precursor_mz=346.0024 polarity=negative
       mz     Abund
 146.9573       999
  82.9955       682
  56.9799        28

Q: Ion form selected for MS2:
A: [M-H]-
Q: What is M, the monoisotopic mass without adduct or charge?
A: 347.0098
Q: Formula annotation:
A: C13H11F2NO4S2
Q: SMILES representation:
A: CN(C(C(=O)O)c1c(F)cccc1F)S(=O)(=O)c1ccsc1
Q: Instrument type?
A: Orbitrap ID-X
Q: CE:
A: stepped or merged NCE 20/30/60
